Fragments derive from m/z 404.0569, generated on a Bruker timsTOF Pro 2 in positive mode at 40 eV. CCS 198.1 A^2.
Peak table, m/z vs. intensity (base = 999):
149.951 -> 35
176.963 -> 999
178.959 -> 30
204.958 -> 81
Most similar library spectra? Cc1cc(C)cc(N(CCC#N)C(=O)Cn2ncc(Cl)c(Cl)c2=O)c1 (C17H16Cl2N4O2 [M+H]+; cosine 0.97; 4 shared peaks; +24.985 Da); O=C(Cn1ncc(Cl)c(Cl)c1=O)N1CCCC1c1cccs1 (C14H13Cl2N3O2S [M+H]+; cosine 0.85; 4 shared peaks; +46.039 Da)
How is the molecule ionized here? [M+H]+
Elemental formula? C19H15Cl2N3O3
Which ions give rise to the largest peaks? 204.958 C6H3Cl2N2O2+, 176.963 C5H3Cl2N2O+
What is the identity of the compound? N-[4-(benzyloxy)phenyl]-2-(4,5-dichloro-6-oxo-1,6-dihydropyridazin-1-yl)acetamide
Can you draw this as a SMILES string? O=C(Cn1ncc(Cl)c(Cl)c1=O)Nc1ccc(OCc2ccccc2)cc1
